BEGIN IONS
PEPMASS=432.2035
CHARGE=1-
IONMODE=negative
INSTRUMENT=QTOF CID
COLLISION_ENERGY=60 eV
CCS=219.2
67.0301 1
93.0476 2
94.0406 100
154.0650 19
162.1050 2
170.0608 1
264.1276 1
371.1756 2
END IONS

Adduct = [M+HCOO]-
Formula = C23H25N5O
Groups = amide; benzene ring; pyridine; piperidine
Smiles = C1CC(C(=O)NC(C)c2ccc(-c3ccncc3)cc2)CCN1c1cnccn1
